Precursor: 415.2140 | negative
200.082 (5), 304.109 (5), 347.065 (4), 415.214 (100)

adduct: [M-H]-
formula: C25H28N4O2
precursor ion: C25H27N4O2-
rdbe: 14
groups: amide; tertiary amine; benzene ring; piperidine; imidazole
smiles: Cc1[nH]c(-c2ccccc2)nc1C(=O)NC1CC2(CCN(C)CC2)Oc2ccccc21
instrument: Orbitrap ID-X
collision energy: NCE 20%
